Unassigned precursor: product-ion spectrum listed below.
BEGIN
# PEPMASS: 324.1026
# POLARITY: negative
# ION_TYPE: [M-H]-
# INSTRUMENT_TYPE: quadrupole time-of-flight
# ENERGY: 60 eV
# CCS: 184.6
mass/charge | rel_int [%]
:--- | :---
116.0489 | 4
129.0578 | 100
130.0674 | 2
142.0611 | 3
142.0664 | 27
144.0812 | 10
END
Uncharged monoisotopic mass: 325.1096. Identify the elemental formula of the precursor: C14H18N3O4S-. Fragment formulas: 144.0812 C10H10N-, 142.0664 C10H8N-. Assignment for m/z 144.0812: C10H10N-. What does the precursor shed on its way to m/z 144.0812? C4H8N2O4S. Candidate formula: C14H19N3O4S. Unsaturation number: 7. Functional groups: amide; alcohol; sulfonamide; benzene ring; indole. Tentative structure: OCC(NS(=O)(=O)c1c(C)n(C)c2ccccc12)C(=O)NC. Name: 2-(1,2-dimethyl-1H-indole-3-sulfonamido)-3-hydroxy-N-methylpropanamide.
